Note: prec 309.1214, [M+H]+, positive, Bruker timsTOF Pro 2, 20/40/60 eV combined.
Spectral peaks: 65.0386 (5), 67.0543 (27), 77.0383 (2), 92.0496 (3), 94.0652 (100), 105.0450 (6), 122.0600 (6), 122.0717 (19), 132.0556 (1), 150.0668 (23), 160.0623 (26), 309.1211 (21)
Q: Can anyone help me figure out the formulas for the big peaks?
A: 160.0623 C7H6N5+, 122.0717 C6H8N3+, 105.0450 C6H5N2+
Q: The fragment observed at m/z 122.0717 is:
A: C6H8N3+
Q: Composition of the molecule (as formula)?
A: C14H12N8O
Q: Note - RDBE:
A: 13
Q: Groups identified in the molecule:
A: benzene ring
Q: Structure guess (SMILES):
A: c1cc2[nH]nnc2cc1-c1noc(C2CCCc3[nH]nnc32)n1
